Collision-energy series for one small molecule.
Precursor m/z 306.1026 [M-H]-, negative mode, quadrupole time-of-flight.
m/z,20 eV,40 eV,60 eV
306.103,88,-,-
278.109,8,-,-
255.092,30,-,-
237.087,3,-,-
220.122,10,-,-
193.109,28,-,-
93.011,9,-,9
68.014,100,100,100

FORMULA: C13H17N5O2S
SMILES: C1(=O)CC(CNc2nnc(-c3ccon3)s2)CN1CCC
NAME: 4-({[5-(1,2-oxazol-3-yl)-1,3,4-thiadiazol-2-yl]amino}methyl)-1-propylpyrrolidin-2-one
